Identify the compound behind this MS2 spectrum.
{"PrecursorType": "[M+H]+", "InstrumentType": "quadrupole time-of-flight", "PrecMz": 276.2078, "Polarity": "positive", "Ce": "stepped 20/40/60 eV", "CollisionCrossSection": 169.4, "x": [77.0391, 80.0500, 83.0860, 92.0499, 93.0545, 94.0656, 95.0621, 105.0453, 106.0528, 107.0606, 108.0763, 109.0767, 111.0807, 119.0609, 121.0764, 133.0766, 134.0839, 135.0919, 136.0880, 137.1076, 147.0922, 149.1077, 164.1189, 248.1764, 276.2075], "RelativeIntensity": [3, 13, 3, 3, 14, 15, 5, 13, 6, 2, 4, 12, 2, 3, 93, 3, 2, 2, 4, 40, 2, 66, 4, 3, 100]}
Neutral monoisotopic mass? 275.1998
Fragment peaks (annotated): 149.1077 C9H13N2+; 137.1076 C8H13N2+; 121.0764 C7H9N2+
Note: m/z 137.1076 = C8H13N2+
Formula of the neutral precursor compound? C16H25N3O
Detected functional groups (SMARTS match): amide, pyrazole
Putative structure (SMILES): CC(=C)CC(C)C(=O)NCc1c(C2CCC2)cnn1C
Chemical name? N-[(4-cyclobutyl-1-methyl-1H-pyrazol-5-yl)methyl]-2,4-dimethylpent-4-enamide
